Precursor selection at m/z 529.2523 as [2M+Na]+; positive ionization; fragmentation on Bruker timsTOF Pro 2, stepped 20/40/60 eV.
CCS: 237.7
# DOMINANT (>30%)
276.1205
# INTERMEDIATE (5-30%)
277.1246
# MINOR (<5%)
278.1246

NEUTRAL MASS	253.1314
FORMULA	C13H19NO4
RDBE	5
